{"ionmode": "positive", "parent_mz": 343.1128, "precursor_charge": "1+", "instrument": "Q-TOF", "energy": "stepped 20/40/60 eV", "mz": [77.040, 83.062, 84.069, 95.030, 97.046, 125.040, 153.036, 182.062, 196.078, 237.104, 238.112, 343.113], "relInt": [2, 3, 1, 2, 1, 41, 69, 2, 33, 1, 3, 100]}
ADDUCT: [M+H]+
FORMULA: C15H19FN2O4S
PRECURSOR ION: C15H20FN2O4S+
FRAGMENTS: 196.078 C10H11FNO2+, 153.036 C8H6FO2+, 125.040 C7H6FO+
SMILES: O=C(O)c1ccc(CN2CCN(S(=O)(=O)C3CC3)CC2)c(F)c1
